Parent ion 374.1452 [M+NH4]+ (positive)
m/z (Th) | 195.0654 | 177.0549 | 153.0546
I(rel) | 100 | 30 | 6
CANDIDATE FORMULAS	C19H23Cl2FO (+1.1 ppm), C15H24ClF2O3P (-1.7 ppm), C16H20O9 (+1.8 ppm), C17H16N4O5 (-2.0 ppm), C9H18ClFN8O4 (-2.8 ppm); 50 CHNOPSFCl formulas within 5 ppm
FORMULA	C16H20O9
FRAGMENTS	195.0654 C10H11O4+; 177.0549 C10H9O3+; 153.0546 C8H9O3+
CLASS	Carbohydrates and carbohydrate conjugates
SMILES	COc1ccc(C=CC(=O)O)c(OC2OC(CO)C(O)C(O)C2O)c1
MAIN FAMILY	Asteraceae
INSTRUMENT	Orbitrap ID-X
COLLISION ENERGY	NCE 20
